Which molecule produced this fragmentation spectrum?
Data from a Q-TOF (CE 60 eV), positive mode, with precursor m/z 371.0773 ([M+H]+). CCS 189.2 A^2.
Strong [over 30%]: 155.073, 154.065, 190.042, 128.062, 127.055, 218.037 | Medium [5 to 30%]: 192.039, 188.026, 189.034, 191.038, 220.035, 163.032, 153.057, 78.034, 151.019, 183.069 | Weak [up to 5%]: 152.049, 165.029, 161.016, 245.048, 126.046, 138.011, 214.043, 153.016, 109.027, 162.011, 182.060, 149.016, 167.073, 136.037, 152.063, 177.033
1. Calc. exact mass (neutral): 370.0696
2. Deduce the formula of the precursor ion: C17H15ClF3N2O2+
3. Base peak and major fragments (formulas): 218.037 C12H9ClNO+, 190.042 C11H9ClN+, 188.026 C11H7ClN+, 154.065 C11H8N+, 152.049 C11H6N+, 78.034 C5H4N+
4. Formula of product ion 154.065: C11H8N+
5. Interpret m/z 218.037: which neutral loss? C5H6F3NO
6. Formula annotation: C17H14ClF3N2O2
7. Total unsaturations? 10
8. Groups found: amide; alcohol; benzene ring; pyridine; pyrrolidine; trifluoromethyl; aryl chloride
9. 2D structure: O=C(c1cncc(-c2ccc(Cl)cc2)c1)N1CCC(O)(C(F)(F)F)C1
